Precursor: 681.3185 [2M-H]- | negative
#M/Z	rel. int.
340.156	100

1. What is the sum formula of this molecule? C20H23NO4
2. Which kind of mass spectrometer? Bruker timsTOF Pro 2
3. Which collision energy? 20 eV
4. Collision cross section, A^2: 261.6
